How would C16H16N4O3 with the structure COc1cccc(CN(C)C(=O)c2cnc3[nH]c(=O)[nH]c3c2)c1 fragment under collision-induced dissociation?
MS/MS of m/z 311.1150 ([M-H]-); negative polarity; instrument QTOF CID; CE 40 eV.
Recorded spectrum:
+++, > 30 % at m/z 133.028 / 189.042 / 295.085.
++, 5–30 % at m/z 146.036 / 147.043 / 148.051 / 161.023 / 311.117.
+, ≤ 5 % at m/z 203.058 / 205.073 / 281.068.
